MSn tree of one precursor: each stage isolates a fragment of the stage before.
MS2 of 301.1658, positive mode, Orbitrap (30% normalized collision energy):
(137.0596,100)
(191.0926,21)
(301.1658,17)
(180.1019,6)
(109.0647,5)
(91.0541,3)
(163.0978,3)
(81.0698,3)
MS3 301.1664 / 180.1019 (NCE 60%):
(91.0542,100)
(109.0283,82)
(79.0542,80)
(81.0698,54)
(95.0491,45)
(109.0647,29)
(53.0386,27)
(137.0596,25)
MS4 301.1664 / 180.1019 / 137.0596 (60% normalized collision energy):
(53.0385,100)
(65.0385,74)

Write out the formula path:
C16H21N4O2+, minus C6H7N3 gives C10H14NO2+, minus C2H5N gives C8H9O2+
- Selected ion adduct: [M+H]+
- Predicted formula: C16H20N4O2
- Report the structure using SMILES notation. CC(C)c1ccoc1C(=O)N1CCN(c2cccnn2)CC1
